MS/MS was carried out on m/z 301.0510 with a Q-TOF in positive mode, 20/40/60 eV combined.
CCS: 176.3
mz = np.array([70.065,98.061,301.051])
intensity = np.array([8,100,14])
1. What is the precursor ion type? [M+H]+
2. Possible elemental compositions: C9H14F6S2 (-1.3 ppm), C13H14Cl2N2O2 (+1.6 ppm), C8H13FN2O7S (+3.2 ppm), C6H11Cl2FN8O (+6.8 ppm), C14H6F2N4O2 (-7.2 ppm); 69 CHNOPSFCl formulas within 10 ppm
3. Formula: C13H14Cl2N2O2
4. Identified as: N-(3,5-dichloro-4-methylphenyl)-6-oxopiperidine-2-carboxamide
5. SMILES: Cc1c(Cl)cc(NC(=O)C2CCCC(=O)N2)cc1Cl
